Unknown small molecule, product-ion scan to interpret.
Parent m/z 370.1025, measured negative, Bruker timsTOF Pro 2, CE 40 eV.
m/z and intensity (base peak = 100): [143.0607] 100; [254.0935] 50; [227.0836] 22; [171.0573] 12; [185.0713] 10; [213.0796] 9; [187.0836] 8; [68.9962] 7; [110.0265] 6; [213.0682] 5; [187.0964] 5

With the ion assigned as [M+HCOO]-, the free molecule has mass 370.1025 - 44.9982 = 325.1043.
59 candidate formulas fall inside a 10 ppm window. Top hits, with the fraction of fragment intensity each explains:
C8H14F3N9S -0.6 ppm, 100%
C15H14F3N3O2 +1.5 ppm, 100%
C8H11F4N9O +6.2 ppm, 100%
The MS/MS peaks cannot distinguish C15H14F3N3O2 from C8H14F3N9S. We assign C15H14F3N3O2 (+1.5 ppm error, RDBE 9).
Breaking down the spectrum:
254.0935 C14H12N3O2-, loss of C2H3F3O2
185.0713 C11H9N2O-, loss of C5H6F3NO3
143.0607 C9H7N2-, loss of C7H8F3NO4
68.9962 CF3-, loss of C15H15N3O4
Likely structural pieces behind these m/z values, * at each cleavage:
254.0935 *C1(O)CCN(C(=O)c2cnn(-c3ccccc3)c2)C1
143.0607 *c1cnn(-c2ccccc2)c1
68.9962 *C(F)(F)F
Spectrum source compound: O=C(c1cnn(-c2ccccc2)c1)N1CCC(O)(C(F)(F)F)C1, C15H14F3N3O2.
The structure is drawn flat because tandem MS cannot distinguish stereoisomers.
